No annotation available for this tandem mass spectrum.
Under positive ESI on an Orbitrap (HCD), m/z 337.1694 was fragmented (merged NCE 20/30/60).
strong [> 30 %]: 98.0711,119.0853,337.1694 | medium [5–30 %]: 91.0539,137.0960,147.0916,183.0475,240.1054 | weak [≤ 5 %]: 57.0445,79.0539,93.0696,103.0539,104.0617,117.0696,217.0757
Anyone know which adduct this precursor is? [M+H]+
What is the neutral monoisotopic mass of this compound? 336.1620
Main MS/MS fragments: 240.1054 C12H18NO2S+, 217.0757 C7H13N4O2S+, 183.0475 C9H11O2S+, 119.0853 C9H11+, 117.0696 C9H9+, 98.0711 C4H8N3+
Which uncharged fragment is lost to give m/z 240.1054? C4H7N3
State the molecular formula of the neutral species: C16H24N4O2S
Sum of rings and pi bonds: 7
Detected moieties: sulfonamide, benzene ring
Give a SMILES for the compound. Cc1cc(C)c(S(=O)(=O)NCC(C)n2nc(C)nc2C)c(C)c1
